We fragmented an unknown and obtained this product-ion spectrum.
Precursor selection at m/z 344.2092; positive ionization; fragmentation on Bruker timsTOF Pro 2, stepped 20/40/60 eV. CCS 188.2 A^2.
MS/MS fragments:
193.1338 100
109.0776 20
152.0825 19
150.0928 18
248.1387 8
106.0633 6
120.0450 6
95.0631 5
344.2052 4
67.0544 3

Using [M+H]+, the arithmetic 344.2092 - 1.0073 gives 343.2019 Da for M.
Of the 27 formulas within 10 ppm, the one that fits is C18H25N5O2 (+3.2 ppm, RDBE 9).
Explained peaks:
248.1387 C13H18N3O2+, loss of C5H8N2
193.1338 C11H17N2O+, loss of C7H9N3O
152.0825 C7H10N3O+, loss of C11H16N2O
150.0928 C9H12NO+, loss of C9H14N4O
120.0450 C7H6NO+, loss of C11H20N4O
109.0776 C6H9N2+, loss of C12H17N3O2
106.0633 C7H8N+, loss of C11H18N4O2
Substructures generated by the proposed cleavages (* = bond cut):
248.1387 *CNC(=O)N1CCN(c2ccccc2OC)CC1
193.1338 *N1CCN(c2ccccc2OC)CC1
152.0825 *C(=O)NCc1cc(C)nn1C
120.0450 *N(*)c1ccccc1OC
So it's COc1ccccc1N1CCN(C(=O)NCc2cc(C)nn2C)CC1, which fits C18H25N5O2.
